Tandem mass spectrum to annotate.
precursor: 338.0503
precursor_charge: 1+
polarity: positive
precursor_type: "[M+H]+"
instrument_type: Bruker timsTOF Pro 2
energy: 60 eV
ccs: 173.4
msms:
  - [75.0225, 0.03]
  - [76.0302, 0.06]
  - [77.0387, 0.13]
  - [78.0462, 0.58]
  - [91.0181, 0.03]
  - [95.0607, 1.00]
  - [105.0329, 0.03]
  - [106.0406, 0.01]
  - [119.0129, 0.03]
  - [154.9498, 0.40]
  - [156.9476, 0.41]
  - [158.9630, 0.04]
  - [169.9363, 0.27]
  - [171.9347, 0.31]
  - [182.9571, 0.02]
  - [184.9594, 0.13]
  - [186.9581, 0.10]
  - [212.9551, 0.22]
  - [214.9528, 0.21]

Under [M+H]+, neutral M equals 338.0503 - 1.0073 = 337.0430 Da.
Elemental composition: C14H16BrN3O2, +1.3 ppm, RDBE 8.
Major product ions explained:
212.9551 C8H6BrO2+, loss of C6H11N3
154.9498 C6H4Br+, loss of C8H13N3O2
95.0607 C5H7N2+, loss of C9H10BrNO2
78.0462 C6H6+, loss of C8H11BrN3O2
77.0387 C6H5+, loss of C8H12BrN3O2; phenyl
Rough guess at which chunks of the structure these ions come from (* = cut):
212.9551 *C(=O)c1ccc(OC)c(Br)c1
154.9498 *c1ccc(*)c(Br)c1
95.0607 *Cc1nccn1C
What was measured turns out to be COc1ccc(C(=O)N(C)Cc2nccn2C)cc1Br, i.e. C14H16BrN3O2.
